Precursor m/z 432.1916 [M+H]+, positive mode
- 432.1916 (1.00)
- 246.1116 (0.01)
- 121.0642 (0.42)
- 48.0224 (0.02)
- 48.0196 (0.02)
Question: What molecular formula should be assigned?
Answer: C25H25N3O4
Question: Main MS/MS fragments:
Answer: 121.0642 C8H9O+
Question: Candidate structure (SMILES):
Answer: COc1cccc(COc2cn(C)c(C(=O)NCCc3c[nH]c4ccccc34)cc2=O)c1
Question: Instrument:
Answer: Orbitrap ID-X
Question: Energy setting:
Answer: NCE 20
